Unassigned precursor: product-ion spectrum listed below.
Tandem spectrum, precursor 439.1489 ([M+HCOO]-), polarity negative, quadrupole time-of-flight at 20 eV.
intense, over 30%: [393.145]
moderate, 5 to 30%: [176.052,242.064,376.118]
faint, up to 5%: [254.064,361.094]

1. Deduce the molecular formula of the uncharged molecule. C20H21F3N2O3
2. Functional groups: methoxy; urea; benzene ring; aryl fluoride
3. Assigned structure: C1(c2ccc(F)cc2)CC1NC(=O)N(C)Cc1ccc(OC(F)F)c(OC)c1
4. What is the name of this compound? 1-{[4-(difluoromethoxy)-3-methoxyphenyl]methyl}-3-[(1R,2S)-2-(4-fluorophenyl)cyclopropyl]-1-methylurea
